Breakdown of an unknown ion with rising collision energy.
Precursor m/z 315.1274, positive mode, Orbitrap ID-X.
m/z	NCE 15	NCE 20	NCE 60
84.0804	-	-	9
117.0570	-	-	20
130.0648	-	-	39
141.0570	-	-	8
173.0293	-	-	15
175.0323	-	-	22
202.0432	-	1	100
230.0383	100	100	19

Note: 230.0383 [C11H8N3OS+] is the top peak at low CE, replaced by 202.0432 [C10H8N3S+] once the energy is high.
1. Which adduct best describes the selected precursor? [M+H]+
2. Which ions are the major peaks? 230.0383 C11H8N3OS+, 202.0432 C10H8N3S+
3. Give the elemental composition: C16H18N4OS
4. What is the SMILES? O=C(CSc1ccc(-c2ccccn2)nn1)N1CCCCC1
